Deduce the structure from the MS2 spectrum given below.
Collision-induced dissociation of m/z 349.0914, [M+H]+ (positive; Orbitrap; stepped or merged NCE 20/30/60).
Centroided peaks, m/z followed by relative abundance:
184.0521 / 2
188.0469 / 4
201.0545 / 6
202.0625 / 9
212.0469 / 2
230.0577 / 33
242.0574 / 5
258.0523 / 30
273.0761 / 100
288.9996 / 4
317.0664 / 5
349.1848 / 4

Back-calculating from [M+H]+, 349.0914 - 1.0073 yields a neutral mass of 348.0841 Da.
At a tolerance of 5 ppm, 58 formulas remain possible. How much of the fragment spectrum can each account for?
C17H16O8 -1.1 ppm, 98%
C11H17N4O7P +1.8 ppm, 96%
C9H19F2N4O4PS +2.5 ppm, 93%
C10H16N6O6S -3.1 ppm, 98%
C10H13FN6O7 +3.3 ppm, 96%
Fragment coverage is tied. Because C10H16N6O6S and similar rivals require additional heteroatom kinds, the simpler C17H16O8 is chosen (-1.1 ppm; RDBE 10).
Top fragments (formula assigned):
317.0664 C16H13O7+, loss of methanol (CH4O)
273.0761 C15H13O5+, loss of C2H4O3
258.0523 C14H10O5+, loss of C3H7O3
242.0574 C14H10O4+, loss of C3H7O4
230.0577 C13H10O4+, loss of C4H7O4
Bond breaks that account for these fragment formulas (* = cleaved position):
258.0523 *c1cc(O)cc(C(=O)O)c1Oc1cc(C)cc(O)c1*
242.0574 *c1cc(O)cc(OC)c1Oc1cc(C)cc(O)c1*
Note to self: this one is Cc1cc(O)c(C(=O)OC)c(Oc2c(OC)cc(O)cc2C(=O)O)c1, C17H16O8.
A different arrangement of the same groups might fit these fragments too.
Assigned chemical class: Benzenoids > Benzene and substituted derivatives > Diphenylethers
